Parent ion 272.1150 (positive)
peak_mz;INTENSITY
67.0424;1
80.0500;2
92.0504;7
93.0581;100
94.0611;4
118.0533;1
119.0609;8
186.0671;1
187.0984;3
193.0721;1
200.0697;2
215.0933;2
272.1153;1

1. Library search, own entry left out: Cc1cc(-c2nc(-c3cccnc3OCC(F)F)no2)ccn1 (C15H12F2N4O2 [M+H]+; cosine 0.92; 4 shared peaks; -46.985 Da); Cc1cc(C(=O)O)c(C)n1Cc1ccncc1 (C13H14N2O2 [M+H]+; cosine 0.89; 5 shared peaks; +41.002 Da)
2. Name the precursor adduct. [M+H]+
3. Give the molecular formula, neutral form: C13H13N5O2
4. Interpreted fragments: 93.0581 C6H7N+; 92.0504 C6H6N+
5. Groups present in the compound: pyridine; imidazole; pyrimidine
6. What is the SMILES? c12c(=O)n(C)c(=O)n(C)c1ncn2Cc1ccncc1
7. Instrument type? Bruker timsTOF Pro 2
8. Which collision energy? 40 eV
9. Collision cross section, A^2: 167.2
